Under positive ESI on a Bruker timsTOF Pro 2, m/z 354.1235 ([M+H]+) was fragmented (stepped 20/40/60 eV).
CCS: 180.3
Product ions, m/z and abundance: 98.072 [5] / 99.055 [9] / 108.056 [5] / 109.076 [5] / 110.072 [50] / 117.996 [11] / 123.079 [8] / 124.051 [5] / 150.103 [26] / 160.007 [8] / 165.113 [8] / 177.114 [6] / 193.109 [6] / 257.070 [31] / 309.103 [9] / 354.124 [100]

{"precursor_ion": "C14H20N5O4S+", "formula": "C14H19N5O4S", "rdbe": "8", "smiles": "Cc1noc(C)c1S(=O)(=O)NC1CCCN(c2ccnn2C)C1=O"}
